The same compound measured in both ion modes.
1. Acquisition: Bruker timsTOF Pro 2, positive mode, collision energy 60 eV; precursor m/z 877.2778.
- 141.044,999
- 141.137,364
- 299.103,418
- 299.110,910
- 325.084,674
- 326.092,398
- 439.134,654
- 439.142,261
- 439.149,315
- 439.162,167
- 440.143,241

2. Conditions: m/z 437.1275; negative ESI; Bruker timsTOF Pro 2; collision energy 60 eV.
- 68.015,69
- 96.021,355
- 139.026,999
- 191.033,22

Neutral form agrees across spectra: 438.1353 from 877.2778 as [2M+H]+; 438.1348 from 437.1275 as [M-H]-.
FORMULA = C19H24Cl2N6O2
FRAGMENTS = from the [M-H]- precursor, 139.026 C4H3N4O2-; 96.021 C3H2N3O-; 68.015 C3H2NO-
SMILES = O=C(NCc1n[nH]c(=O)[nH]1)N1CCCC2(CCN(Cc3ccc(Cl)c(Cl)c3)C2)C1
